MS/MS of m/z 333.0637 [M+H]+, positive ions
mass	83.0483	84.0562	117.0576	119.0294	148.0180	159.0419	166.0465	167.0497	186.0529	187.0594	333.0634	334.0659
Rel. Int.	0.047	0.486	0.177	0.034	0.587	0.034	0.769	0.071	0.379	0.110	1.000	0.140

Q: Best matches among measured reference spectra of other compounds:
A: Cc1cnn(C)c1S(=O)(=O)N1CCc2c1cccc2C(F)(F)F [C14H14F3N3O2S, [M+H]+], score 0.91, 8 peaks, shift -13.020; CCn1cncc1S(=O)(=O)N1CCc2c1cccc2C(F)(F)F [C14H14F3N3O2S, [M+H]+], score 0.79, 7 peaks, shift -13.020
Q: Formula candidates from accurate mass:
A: C12H11F3N4O2S (+2.8 ppm), C13H14ClFN2O5 (-3.3 ppm), C15H8N8S (-8.6 ppm), C9H7F3N8O3 (-8.7 ppm); 98 CHNOPSFCl formulas within 10 ppm
Q: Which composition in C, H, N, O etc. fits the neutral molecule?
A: C12H11F3N4O2S
Q: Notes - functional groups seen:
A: aniline nitrogen; sulfonamide; benzene ring; trifluoromethyl
Q: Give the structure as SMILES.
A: Cn1nncc1S(=O)(=O)N1CCc2c1cccc2C(F)(F)F
Q: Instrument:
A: Bruker timsTOF Pro 2
Q: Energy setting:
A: stepped 20/40/60 eV
Q: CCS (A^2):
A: 167.0
